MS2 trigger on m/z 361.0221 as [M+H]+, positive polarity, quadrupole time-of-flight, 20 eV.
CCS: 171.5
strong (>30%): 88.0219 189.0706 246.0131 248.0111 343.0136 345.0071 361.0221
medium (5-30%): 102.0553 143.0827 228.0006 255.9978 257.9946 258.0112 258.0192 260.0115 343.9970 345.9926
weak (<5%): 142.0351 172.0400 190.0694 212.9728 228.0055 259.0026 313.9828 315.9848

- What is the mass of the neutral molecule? 360.0143
- Suggest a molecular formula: C13H17BrN2O3S
- Major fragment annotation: 343.9970 C13H15BrNO3S+, 343.0136 C13H16BrN2O2S+, 258.0112 C10H13BrNO2+, 255.9978 C10H11BrNO2+, 246.0131 C9H13BrNO2+, 189.0706 C7H13N2O2S+, 102.0553 C4H8NO2+, 88.0219 C3H6NS+
- Deduced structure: O=C(NCC(O)COc1ccccc1Br)C1CSCN1
